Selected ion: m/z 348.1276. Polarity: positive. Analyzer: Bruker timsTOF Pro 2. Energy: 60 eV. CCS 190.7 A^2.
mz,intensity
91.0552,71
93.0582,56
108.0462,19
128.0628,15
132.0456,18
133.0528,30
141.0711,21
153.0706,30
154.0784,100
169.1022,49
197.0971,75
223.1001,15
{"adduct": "[M+H]+", "neutral_mass": "347.1191", "precursor_ion": "C18H22NO4S+", "fragments": "154.0784 C12H10+; 153.0706 C12H9+; 141.0711 C11H9+; 133.0528 C8H7NO+; 132.0456 C8H6NO+; 108.0462 C3H10NOS+; 93.0582 C6H7N+; 91.0552 C7H7+", "formula": "C18H21NO4S", "rdbe": "9", "groups": "amide; benzene ring", "smiles": "c1ccc(C)cc1Oc1ccc(NC(=O)CS(=O)(=O)C(C)C)cc1"}
